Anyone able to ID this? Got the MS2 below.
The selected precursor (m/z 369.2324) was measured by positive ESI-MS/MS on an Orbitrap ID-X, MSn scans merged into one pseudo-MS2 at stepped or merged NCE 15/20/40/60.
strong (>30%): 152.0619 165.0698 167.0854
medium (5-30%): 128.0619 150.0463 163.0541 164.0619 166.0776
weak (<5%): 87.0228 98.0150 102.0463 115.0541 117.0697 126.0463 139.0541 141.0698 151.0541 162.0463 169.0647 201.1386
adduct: [M+H]+
formula: C26H28N2
groups: tertiary amine, benzene ring, piperazine
smiles: C(=Cc1ccccc1)CN1CCN(C(c2ccccc2)c2ccccc2)CC1
name: cinnarizine
